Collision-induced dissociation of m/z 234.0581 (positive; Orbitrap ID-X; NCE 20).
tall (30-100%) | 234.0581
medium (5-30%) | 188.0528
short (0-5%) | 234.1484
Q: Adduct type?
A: [M+H]+
Q: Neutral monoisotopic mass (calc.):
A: 233.0510
Q: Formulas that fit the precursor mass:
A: C12H11NO2S (-1.0 ppm), C10H5F2N5 (-2.1 ppm), C6H14Cl2FN3O (+4.4 ppm); 8 CHNOPSFCl formulas within 5 ppm
Q: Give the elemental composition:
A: C12H11NO2S
Q: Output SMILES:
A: Cc1nc(-c2ccc(CC(=O)O)cc2)cs1
